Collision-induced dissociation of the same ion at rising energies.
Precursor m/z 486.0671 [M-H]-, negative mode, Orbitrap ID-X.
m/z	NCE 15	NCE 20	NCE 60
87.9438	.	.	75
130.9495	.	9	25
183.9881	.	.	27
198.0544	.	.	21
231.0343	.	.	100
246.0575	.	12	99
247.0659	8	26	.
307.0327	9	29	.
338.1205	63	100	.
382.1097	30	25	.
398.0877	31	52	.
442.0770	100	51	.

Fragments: 442.0770 C22H20NO5S2-, 398.0877 C21H20NO3S2-, 382.1097 C21H20NO4S-
Formula: C23H21NO7S2
Smiles: COc1cc(C2c3sc(=O)[nH]c3SCC2(CC(=O)O)C(=O)O)ccc1OCc1ccccc1
